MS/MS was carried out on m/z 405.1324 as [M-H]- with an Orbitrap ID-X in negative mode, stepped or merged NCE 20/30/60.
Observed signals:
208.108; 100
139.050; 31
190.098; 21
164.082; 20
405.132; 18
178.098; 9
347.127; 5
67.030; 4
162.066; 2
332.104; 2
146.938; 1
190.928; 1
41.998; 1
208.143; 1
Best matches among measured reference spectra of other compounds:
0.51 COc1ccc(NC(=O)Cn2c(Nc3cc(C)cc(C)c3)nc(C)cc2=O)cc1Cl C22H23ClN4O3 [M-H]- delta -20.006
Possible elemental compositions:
C20H18N6O4 (+1.8 ppm), C16H23FN2O9 (+2.3 ppm), C19H23ClN4O4 (-2.7 ppm), C18H23FN6S2 (-3.2 ppm), C24H22O6 (-4.8 ppm); 89 CHNOPSFCl formulas within 5 ppm
Which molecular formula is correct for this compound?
C19H23ClN4O4
What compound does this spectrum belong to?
N-(3-CHLORO-4-METHOXYPHENYL)-2-[4-ETHYL-2-(MORPHOLIN-4-YL)-6-OXO-1,6-DIHYDROPYRIMIDIN-1-YL]ACETAMIDE
Annotation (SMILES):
CCc1cc(=O)n(CC(=O)Nc2ccc(OC)c(Cl)c2)c(N2CCOCC2)n1
